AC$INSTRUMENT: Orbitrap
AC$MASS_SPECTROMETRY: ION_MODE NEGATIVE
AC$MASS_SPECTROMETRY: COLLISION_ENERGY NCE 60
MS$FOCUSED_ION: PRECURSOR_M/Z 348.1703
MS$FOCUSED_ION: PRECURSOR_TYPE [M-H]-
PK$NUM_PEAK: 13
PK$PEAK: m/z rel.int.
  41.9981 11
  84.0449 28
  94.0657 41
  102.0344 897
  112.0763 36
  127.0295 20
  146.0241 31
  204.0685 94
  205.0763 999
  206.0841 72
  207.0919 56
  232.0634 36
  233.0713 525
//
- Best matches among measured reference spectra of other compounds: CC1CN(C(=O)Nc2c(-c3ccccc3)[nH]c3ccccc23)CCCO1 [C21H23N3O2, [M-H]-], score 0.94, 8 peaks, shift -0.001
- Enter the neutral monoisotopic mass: 349.1790
- Formula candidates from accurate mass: C14H20FN9O (+0.3 ppm), C15H28ClN3O4 (+2.1 ppm), C14H28N3O5P (+2.6 ppm), C9H20F5N9 (+4.0 ppm), C21H23N3O2 (-4.2 ppm); 19 CHNOPSFCl formulas within 5 ppm
- Empirical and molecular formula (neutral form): C21H23N3O2
- List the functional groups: alcohol; urea; benzene ring; indole; piperidine
- Structure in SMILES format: CC1CCC(O)CN1C(=O)Nc1c(-c2ccccc2)[nH]c2ccccc12
- Best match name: rac-(2R,5S)-5-hydroxy-2-methyl-N-(2-phenyl-1H-indol-3-yl)piperidine-1-carboxamide
